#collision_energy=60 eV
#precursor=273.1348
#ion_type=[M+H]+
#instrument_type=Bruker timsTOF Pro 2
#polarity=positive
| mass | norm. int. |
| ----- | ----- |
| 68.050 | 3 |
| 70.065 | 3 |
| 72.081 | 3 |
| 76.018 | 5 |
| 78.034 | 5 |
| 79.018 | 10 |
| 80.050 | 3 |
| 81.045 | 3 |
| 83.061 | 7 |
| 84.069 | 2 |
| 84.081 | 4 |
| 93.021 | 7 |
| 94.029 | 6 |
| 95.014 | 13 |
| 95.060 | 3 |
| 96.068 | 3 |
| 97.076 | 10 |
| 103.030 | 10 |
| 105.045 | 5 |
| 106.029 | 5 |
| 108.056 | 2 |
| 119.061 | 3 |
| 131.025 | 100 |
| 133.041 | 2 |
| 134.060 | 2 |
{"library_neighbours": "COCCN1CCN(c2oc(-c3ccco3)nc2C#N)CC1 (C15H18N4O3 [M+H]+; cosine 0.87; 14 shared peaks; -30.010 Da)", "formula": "C14H16N4O2", "fragments": "131.025 C7H3N2O+, 103.030 C6H3N2+, 97.076 C5H9N2+", "smiles": "c1ccoc1-c1nc(C#N)c(N2CCN(CC)CC2)o1"}
